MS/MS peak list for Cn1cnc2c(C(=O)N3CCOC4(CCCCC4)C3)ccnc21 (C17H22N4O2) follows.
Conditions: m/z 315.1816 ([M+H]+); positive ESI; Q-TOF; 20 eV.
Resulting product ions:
95.086 21
138.129 92
160.051 53
178.062 132
203.094 747
221.104 683
297.172 243
315.182 999
